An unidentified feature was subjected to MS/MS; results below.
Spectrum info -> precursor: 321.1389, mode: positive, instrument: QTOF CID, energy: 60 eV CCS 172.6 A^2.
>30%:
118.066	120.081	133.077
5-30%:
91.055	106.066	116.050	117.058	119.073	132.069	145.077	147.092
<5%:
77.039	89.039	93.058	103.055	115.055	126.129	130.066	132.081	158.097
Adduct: [M+H]+
Formula: C15H20N4O2S
Smiles: CC(C)CN1Cc2cccc(NS(=O)(=O)c3c[nH]cn3)c2C1
